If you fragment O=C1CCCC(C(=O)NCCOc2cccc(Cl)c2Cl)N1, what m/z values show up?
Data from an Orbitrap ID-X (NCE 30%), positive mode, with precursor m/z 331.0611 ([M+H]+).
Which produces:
strong (>30%): 98.0597 [C5H8NO+] 206.0135 [C8H10Cl2NO+]
medium (5-30%): 44.0493 [C2H6N+] 72.0441 [C3H6NO+]
weak (<5%): 55.0176 [C3H3O+] 70.0648 [C4H8N+] 169.0971 [C8H13N2O2+]
